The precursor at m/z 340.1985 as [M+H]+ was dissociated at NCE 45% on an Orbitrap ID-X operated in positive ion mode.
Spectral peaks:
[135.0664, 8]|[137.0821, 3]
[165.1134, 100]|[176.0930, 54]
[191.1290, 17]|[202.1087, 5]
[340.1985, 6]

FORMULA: C16H21N9
SMILES: CCNc1ccnc(N2CCN(c3nccn4c(C)nnc34)CC2)n1
